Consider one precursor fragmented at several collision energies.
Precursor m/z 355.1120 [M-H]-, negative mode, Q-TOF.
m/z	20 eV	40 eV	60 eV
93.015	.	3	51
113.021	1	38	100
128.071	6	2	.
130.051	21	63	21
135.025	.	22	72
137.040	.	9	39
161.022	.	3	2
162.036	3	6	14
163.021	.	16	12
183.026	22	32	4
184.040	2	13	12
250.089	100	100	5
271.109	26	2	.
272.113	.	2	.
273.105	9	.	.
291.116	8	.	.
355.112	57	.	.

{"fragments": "271.109 C15H15N2O3-; 184.040 C11H6NO2-; 162.036 C9H5FNO-; 130.051 C5H8NO3-; 113.021 C6H3F2-; 93.015 C6H2F-", "formula": "C16H18F2N2O5", "name": "4-[3-(2,6-difluorophenyl)-3-acetamidopropanoyl]morpholine-3-carboxylic acid", "smiles": "CC(=O)NC(CC(=O)N1CCOCC1C(=O)O)c1c(F)cccc1F"}
